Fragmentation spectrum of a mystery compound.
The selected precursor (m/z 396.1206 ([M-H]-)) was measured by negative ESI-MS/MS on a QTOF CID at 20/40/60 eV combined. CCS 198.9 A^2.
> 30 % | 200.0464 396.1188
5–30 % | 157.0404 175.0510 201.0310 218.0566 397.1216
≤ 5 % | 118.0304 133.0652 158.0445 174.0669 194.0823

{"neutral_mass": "397.1274", "precursor_ion": "C20H18N3O6-", "fragments": "218.0566 C10H8N3O3-; 200.0464 C10H6N3O2-; 157.0404 C9H5N2O-", "formula": "C20H19N3O6", "rdbe": "13", "groups": "carboxylic acid, amide, methoxy, benzene ring, pyrimidine", "smiles": "COc1ccc(C(CC(=O)O)NC(=O)Cn2c(=O)[nH]c3ccccc3c2=O)cc1"}
